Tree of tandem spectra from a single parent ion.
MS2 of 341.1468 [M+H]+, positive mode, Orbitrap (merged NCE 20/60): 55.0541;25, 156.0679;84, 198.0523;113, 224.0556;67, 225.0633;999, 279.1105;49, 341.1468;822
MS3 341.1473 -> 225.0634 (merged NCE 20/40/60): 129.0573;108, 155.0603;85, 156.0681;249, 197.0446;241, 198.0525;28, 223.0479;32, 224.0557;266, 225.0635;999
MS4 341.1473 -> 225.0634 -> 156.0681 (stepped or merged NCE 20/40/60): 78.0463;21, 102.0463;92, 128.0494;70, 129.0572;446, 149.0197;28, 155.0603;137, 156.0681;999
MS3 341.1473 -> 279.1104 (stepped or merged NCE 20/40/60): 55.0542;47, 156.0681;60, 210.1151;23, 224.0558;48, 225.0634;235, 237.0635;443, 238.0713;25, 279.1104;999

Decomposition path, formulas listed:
C17H20F3N2O2+ -(C6H12O2)-> C11H8F3N2+ -(CF3)-> C10H8N2+
C17H20F3N2O2+ -(C2H6O2)-> C15H14F3N2+
{"formula": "C17H19F3N2O2", "smiles": "OCCOC1CCN(c2ccnc3cc(C(F)(F)F)ccc23)CC1"}
